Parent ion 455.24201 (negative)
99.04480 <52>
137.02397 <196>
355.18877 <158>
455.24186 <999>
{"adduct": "[M-H]-", "candidate_formulas": "C21H37FN6S2 (-2.7 ppm), C17H33N10O3P (+4.0 ppm), C27H36O6 (-4.2 ppm); 60 CHNOPSFCl formulas within 5 ppm", "formula": "C27H36O6", "fragments": "355.18877 C22H27O4-; 137.02397 C7H5O3-; 99.04480 C5H7O2-", "smiles": "CC=C(C)C(=O)OC1C=C(C)CC(OC(=O)c2ccc(O)cc2)C2C1(C)CCC2(O)C(C)C", "instrument": "Orbitrap ID-X", "collision_energy": "20% (normalized)"}
